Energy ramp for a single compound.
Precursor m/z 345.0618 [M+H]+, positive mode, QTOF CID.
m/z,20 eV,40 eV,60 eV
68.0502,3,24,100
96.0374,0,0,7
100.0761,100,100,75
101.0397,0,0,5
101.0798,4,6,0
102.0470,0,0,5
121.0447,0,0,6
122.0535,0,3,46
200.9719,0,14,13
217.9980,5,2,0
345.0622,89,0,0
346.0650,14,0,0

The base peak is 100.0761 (C5H10NO+) when the collision energy is low and 68.0502 (C4H6N+) when it is high.
Question: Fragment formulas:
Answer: 200.9719 C8H7BrF+; 122.0535 C8H7F+; 100.0761 C5H10NO+; 68.0502 C4H6N+
Question: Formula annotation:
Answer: C14H18BrFN2O2
Question: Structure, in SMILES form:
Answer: COC1CNC(C(=O)NCCc2cc(Br)ccc2F)C1
